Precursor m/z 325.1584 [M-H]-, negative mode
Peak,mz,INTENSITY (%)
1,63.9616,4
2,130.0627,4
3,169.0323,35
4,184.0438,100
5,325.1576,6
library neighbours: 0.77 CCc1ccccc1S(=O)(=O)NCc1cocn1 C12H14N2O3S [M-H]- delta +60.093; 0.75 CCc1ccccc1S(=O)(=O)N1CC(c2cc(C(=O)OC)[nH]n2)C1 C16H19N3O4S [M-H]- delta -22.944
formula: C16H26N2O3S
fragments: 184.0438 C8H10NO2S-, 169.0323 C8H9O2S-, 63.9616 O2S-
smiles: N(CC)(CC)C(=O)CCCNS(=O)(=O)c1ccc(C)cc1C
instrument: Bruker timsTOF Pro 2
collision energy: 40 eV
ccs: 180.9
